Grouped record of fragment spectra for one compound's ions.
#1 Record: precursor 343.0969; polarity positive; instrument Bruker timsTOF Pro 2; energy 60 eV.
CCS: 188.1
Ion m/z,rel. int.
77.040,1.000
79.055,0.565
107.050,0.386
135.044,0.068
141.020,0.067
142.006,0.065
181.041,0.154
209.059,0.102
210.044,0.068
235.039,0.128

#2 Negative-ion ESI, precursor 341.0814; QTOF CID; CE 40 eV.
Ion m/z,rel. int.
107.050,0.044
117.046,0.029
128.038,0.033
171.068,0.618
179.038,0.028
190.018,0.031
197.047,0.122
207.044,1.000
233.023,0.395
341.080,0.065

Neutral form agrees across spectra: 342.0896 from 343.0969 as [M+H]+; 342.0887 from 341.0814 as [M-H]-.
1. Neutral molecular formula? C17H15ClN4O2
2. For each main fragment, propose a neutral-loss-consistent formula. from the [M-H]- precursor, 233.023 C10H6ClN4O-; 207.044 C9H8ClN4-; 197.047 C10H5N4O-; 171.068 C9H7N4-; 107.050 C7H7O-
3. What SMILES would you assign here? Cc1nc(-c2ccc(NC(=O)c3ccoc3C3CC3)cc2Cl)n[nH]1
4. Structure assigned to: N-[3-chloro-4-(5-methyl-1H-1,2,4-triazol-3-yl)phenyl]-2-cyclopropylfuran-3-carboxamide
